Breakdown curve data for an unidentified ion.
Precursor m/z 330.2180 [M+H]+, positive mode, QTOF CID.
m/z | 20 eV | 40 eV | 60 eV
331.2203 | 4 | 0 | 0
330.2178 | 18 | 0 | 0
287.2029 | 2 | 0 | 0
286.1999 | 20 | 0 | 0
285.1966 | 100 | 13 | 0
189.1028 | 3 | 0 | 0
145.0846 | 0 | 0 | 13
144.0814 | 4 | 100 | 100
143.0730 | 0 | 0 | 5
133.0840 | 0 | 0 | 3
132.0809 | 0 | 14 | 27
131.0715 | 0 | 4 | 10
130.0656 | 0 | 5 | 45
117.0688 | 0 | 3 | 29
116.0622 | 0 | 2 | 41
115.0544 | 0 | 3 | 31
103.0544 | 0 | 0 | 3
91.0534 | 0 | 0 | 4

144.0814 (C10H10N+) becomes the base peak at high energy, while 285.1966 (C18H25N2O+) holds that role at low energy.
Formula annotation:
C19H27N3O2
Structure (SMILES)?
NC(=O)C1Cc2ccccc2CN1CC(=O)NCC1CCCCC1
